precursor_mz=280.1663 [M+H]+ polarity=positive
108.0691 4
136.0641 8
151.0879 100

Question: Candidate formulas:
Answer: C14H21N3O3 (+2.6 ppm), C12H23F2N3S (+3.4 ppm), C13H26ClNO3 (-3.9 ppm); 11 CHNOPSFCl formulas within 10 ppm
Question: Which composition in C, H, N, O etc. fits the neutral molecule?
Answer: C14H21N3O3
Question: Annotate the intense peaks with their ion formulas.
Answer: 151.0879 C8H11N2O+; 136.0641 C7H8N2O+; 108.0691 C6H8N2+
Question: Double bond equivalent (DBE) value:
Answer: 6
Question: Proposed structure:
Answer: c1(C(C)C)cc(C(=O)N2CCC(C(=O)O)CC2)nn1C
Question: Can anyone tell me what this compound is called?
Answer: 1-[1-methyl-5-(propan-2-yl)-1H-pyrazole-3-carbonyl]piperidine-4-carboxylic acid
Question: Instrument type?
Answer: Bruker timsTOF Pro 2
Question: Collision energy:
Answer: 40 eV
Question: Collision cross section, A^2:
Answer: 167.7
